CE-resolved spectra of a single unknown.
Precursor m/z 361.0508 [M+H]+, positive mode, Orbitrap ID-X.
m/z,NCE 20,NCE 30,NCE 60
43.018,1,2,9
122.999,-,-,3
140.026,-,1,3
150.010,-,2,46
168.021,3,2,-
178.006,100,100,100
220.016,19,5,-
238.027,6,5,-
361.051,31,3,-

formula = C18H14Cl2N2O2
smiles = Cc1onc(-c2ccccc2Cl)c1C(=O)N(C)c1ccc(Cl)cc1
name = TGR5 Receptor Agonist
